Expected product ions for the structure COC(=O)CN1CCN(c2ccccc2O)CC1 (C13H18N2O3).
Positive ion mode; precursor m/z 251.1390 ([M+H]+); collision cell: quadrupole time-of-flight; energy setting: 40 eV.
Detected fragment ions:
intense, over 30%:
70.0652 91.0547 120.0445 136.0761 148.0762 176.0946
moderate, 5 to 30%:
80.0501 92.0499 93.0339 106.0655 108.0812 118.0651 134.0601 191.1183
CCS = 155.7
